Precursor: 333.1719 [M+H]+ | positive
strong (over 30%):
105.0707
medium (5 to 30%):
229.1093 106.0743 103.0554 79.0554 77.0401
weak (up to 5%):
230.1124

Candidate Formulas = C17H21FN4O2 (-0.7 ppm), C20H20N4O (+2.7 ppm), C19H24O5 (+6.8 ppm), C13H17FN10 (+7.4 ppm), C12H27F2N2O4P (-9.1 ppm); 42 CHNOPSFCl formulas within 10 ppm
Formula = C20H20N4O
Precursor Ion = C20H21N4O+
Smiles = CCCc1nc2c3ccccc3n(Cc3ccc(C)cc3)c(=O)n2n1
Instrument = Bruker timsTOF Pro 2
Collision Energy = 40 eV
Ccs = 184.7
